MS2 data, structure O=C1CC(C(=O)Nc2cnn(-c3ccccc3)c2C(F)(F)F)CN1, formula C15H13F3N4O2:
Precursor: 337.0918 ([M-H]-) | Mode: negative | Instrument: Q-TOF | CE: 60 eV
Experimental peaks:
139.0305 : 25.7 (C9H3N2-); 141.0464 : 32.6; 159.0370 : 100.0
165.0449 : 5.8; 167.0600 : 6.3; 185.0526 : 20.4
187.0319 : 38.9; 194.0718 : 8.3 (C12H8N3-); 195.0553 : 12.0 (C12H7N2O-)
213.0473 : 9.9; 221.0585 : 16.0; 222.0671 : 7.9 (C13H8N3O-)
CCS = 175.5
